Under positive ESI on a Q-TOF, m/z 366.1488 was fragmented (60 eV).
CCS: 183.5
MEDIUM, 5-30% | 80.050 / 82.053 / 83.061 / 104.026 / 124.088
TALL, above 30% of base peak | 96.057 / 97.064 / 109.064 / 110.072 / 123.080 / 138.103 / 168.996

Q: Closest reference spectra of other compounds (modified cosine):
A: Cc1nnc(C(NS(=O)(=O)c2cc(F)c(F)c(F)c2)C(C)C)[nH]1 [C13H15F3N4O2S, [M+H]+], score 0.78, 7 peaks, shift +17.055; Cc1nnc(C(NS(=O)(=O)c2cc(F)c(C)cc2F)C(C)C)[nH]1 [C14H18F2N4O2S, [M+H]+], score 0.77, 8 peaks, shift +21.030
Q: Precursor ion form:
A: [M+H]+
Q: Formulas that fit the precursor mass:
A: C17H23N3O4S (+1.6 ppm), C12H21ClF5N5 (+2.6 ppm), C22H20FNO3 (-3.3 ppm), C13H25ClN5O3P (+8.7 ppm), C13H24F4NO4P (+9.9 ppm); 82 CHNOPSFCl formulas within 10 ppm
Q: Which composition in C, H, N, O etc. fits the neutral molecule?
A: C17H23N3O4S
Q: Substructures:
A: carboxylic acid; sulfonamide; benzene ring; pyrazole
Q: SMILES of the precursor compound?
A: c1(NS(=O)(=O)c2cccc(C(=O)O)c2)cnn(CC(C)C)c1C(C)C
